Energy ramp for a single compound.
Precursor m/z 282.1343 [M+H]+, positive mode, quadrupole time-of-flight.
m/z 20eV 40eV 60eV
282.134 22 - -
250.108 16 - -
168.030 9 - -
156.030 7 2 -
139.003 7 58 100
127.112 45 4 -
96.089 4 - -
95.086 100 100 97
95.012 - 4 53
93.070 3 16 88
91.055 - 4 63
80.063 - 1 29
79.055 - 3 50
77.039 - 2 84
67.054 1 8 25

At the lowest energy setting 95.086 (C7H11+) is the base peak; at the highest, 139.003 (C6H3O4+) is.
Top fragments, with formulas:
250.108 C13H16NO4+; 139.003 C6H3O4+; 127.112 C8H15O+; 95.086 C7H11+; 95.012 C5H3O2+; 93.070 C7H9+; 91.055 C7H7+; 80.063 C6H8+
Deduce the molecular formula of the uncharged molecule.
C14H19NO5
Structure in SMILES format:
COC1(C)CC(NC(=O)c2ccc(C(=O)O)o2)C1(C)C
Which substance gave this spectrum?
5-[(3-methoxy-2,2,3-trimethylcyclobutyl)carbamoyl]furan-2-carboxylic acid
